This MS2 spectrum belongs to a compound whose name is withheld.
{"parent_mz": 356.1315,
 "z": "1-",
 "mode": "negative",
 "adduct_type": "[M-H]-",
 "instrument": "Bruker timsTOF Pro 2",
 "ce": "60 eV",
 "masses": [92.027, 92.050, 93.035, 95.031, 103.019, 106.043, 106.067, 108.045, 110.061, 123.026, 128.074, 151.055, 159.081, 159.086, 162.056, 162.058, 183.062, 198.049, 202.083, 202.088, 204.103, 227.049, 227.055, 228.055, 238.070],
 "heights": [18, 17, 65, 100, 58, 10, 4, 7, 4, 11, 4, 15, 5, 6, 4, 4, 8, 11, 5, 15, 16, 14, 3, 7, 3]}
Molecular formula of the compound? C20H20FNO4. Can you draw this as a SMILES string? O=C(O)C1CCN(C(=O)c2ccccc2OCc2ccc(F)cc2)CC1.
